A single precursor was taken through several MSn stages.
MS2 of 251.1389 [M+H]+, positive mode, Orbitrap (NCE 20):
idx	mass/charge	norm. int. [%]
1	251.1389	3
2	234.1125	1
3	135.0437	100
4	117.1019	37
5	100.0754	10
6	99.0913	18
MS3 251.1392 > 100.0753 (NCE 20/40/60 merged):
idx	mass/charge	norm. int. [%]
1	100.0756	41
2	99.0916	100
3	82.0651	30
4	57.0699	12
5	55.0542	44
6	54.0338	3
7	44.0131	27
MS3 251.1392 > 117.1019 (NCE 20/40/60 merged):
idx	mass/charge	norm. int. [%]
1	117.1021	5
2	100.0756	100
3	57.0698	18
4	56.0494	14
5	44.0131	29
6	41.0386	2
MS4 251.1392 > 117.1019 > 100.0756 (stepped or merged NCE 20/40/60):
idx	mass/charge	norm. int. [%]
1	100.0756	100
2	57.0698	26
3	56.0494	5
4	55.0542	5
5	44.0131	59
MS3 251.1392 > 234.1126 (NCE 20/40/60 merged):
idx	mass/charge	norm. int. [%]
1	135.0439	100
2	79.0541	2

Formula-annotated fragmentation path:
C13H19N2O3+ -(C8H9NO2)-> C5H10NO+
C13H19N2O3+ -(C8H6O2)-> C5H13N2O+ -(H3N)-> C5H10NO+
C13H19N2O3+ -(H3N)-> C13H16NO3+
Formula	C13H18N2O3
Smiles	Cc1cc(C(=O)NCCCCC(N)=O)ccc1O
